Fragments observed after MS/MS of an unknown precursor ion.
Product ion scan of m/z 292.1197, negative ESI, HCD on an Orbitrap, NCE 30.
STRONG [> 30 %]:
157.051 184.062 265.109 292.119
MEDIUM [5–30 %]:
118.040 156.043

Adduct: [M-H]-
Formula: C16H15N5O
Smiles: C(=O)(Nc1cnn(-c2ncccc2C#N)c1)C1=C(C)CCC1
